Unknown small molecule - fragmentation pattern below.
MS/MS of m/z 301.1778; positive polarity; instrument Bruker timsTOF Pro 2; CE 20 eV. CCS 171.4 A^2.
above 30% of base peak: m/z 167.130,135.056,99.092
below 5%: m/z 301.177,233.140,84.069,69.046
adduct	[M+H]+
neutral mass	300.1699
fragments	167.130 C8H15N4+; 135.056 C7H7N2O+; 99.092 C5H11N2+
formula	C15H20N6O
smiles	Cc1cncc(NC(=O)N2CCN(C)C(c3ncc[nH]3)C2)c1
